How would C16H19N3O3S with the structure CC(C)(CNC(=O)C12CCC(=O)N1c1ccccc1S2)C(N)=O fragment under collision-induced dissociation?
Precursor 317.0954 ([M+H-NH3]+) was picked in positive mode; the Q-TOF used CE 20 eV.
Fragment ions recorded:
    '317.095': 15
    '289.101': 5
    '192.029': 6
    '190.033': 100
    '128.071': 4
    '100.076': 8
CCS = 168.7
